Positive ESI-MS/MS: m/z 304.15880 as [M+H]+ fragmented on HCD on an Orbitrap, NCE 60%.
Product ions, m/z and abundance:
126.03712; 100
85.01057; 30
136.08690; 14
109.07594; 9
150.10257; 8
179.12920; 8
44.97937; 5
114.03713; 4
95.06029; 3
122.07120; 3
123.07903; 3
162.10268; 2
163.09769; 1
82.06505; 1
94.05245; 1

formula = C15H21N5S
groups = tertiary amine, aniline nitrogen, piperazine, thiazole, pyrimidine
smiles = Cc1nc(C)c(CN2CCN(c3ncncc3C)CC2)s1
